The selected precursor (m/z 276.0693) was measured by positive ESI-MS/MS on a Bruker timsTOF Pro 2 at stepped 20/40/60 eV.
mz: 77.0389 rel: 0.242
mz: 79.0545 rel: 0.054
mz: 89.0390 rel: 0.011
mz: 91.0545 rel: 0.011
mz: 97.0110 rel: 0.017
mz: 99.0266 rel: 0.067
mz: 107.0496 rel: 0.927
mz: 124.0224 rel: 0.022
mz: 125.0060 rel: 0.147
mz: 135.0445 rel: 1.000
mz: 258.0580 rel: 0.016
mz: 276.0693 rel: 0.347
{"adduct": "[M+H]+", "candidate_formulas": "C8H12F3NO6 (+1.3 ppm), C14H13NO3S (+1.5 ppm), C6H18ClN5OS2 (-7.7 ppm); 33 CHNOPSFCl formulas within 10 ppm", "formula": "C14H13NO3S", "precursor_ion": "C14H14NO3S+", "smiles": "Cc1cscc1C(=O)NCc1ccc(C(=O)O)cc1"}
